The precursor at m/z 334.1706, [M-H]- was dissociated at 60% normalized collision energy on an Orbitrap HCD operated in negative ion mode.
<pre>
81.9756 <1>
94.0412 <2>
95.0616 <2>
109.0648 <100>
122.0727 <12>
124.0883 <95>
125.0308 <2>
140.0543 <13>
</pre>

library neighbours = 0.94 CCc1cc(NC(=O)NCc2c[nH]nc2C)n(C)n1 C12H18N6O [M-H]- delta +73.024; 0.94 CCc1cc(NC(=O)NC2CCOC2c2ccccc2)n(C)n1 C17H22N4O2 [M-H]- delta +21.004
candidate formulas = C16H25N5OS (-0.3 ppm), C15H27ClFN3O2 (+0.9 ppm), C17H31Cl2NO (-1.2 ppm), C13H23F2N5O3 (+2.9 ppm), C11H25F4N5S (+3.6 ppm); 13 CHNOPSFCl formulas within 5 ppm
formula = C16H25N5OS
precursor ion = C16H24N5OS-
fragments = 140.0543 C7H10NS-; 124.0883 C6H10N3-; 109.0648 C5H7N3-
rdbe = 7
name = 1-[1-(4-tert-butyl-1,3-thiazol-2-yl)ethyl]-3-(3-ethyl-1-methyl-1H-pyrazol-5-yl)urea
smiles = CCc1cc(NC(=O)NC(C)c2nc(C(C)(C)C)cs2)n(C)n1
